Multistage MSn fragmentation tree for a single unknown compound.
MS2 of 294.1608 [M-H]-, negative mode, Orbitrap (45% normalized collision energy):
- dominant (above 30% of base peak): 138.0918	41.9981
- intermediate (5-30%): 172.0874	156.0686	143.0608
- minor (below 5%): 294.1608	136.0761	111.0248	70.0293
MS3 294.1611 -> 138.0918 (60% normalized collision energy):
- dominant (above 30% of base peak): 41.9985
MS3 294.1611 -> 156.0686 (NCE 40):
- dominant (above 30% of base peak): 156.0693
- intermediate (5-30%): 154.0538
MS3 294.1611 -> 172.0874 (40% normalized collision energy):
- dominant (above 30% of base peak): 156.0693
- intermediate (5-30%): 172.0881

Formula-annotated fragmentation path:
C18H20N3O- -(C10H8N2)-> C8H12NO-
C18H20N3O- -(C8H12NO)-> C10H8N2-
C18H20N3O- -(C8H10O)-> C10H10N3-
Determine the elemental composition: C18H21N3O. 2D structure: c1cc(CNC(=O)C2CC23CCCC3)ccc1-c1cnc[nH]1.
